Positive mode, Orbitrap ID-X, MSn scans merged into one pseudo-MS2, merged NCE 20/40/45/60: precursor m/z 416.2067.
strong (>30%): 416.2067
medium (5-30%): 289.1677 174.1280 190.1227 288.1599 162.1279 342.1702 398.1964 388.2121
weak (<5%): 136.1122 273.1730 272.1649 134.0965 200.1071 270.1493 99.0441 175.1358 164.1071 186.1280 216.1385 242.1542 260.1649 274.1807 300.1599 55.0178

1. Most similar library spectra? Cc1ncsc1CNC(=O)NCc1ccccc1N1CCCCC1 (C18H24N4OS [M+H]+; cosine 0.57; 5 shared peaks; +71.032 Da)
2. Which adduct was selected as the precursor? [M+H]+
3. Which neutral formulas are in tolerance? C23H29NO6 (-0.2 ppm), C21H31F2NO3S (+0.4 ppm), C19H33F4NS2 (+0.9 ppm), C14H31F2N7OS2 (-1.3 ppm), C15H32F2N5O2PS (+2.9 ppm); 42 CHNOPSFCl formulas within 5 ppm
4. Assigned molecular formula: C23H29NO6
5. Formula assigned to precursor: C23H30NO6+
6. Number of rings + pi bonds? 10
7. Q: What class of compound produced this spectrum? Azepanes
8. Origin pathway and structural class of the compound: Alkaloids; Ornithine alkaloids
9. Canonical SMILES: COC1=C(C)C(=O)OC12C(=O)C(C)=C1CCCCN3C(C4CC(C)C(=O)O4)CCC132
10. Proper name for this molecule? Protostemotinine
11. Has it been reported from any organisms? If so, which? Stemona japonica, Stemona sessilifolia and 2 more
